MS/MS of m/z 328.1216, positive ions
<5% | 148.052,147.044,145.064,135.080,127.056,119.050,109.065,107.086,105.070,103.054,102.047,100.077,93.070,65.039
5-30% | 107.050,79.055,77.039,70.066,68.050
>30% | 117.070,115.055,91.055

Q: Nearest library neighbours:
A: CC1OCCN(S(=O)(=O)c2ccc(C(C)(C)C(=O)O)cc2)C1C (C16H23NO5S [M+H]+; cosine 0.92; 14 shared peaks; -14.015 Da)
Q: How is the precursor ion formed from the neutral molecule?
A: [M+H]+
Q: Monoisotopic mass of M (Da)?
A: 327.1140
Q: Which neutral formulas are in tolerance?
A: C15H21NO5S (+0.9 ppm), C8H18F5N5OS (-2.7 ppm), C11H20F2N3O4P (-5.0 ppm), C11H21NO10 (-6.8 ppm), C9H19F2N7S2 (+9.7 ppm); 48 CHNOPSFCl formulas within 10 ppm
Q: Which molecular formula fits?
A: C15H21NO5S
Q: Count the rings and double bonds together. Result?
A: 6
Q: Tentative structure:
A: COC1CCN(S(=O)(=O)c2ccc(C(C)(C)C(=O)O)cc2)C1
Q: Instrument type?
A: Bruker timsTOF Pro 2
Q: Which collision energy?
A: 60 eV
Q: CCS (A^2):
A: 175.2
